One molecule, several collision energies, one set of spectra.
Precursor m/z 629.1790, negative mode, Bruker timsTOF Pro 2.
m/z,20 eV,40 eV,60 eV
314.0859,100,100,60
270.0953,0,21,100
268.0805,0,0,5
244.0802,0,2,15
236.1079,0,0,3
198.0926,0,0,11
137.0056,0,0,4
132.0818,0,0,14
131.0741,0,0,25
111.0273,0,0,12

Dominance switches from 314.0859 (C17H16NO3S-) to 270.0953 (C16H16NOS-) across the collision energy range.
adduct: [2M-H]-
fragments: 314.0859 C17H16NO3S-, 270.0953 C16H16NOS-, 244.0802 C14H14NOS-, 198.0926 C13H12NO-, 132.0818 C9H10N-, 131.0741 C9H9N-, 111.0273 C6H7S-
formula: C17H17NO3S
smiles: O=C(CCc1cccs1)Nc1ccc(C2CC2C(=O)O)cc1
